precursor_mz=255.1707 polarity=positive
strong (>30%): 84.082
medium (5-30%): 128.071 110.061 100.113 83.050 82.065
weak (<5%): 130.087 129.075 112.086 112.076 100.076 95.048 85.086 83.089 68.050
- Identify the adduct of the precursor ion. [M+H-CH3OH]+
- Proposed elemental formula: C14H26N2O4
- What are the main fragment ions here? 128.071 C6H10NO2+, 112.076 C6H10NO+, 110.061 C6H8NO+, 100.113 C6H14N+, 84.082 C5H10N+, 83.050 C5H7O+, 82.065 C5H8N+, 68.050 C4H6N+
- Which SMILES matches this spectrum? CCC(CC)(CNC(=O)N1CCC(C)(C(=O)O)C1)OC
- Instrument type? Bruker timsTOF Pro 2
- Collision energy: 40 eV
- Collision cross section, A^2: 159.3
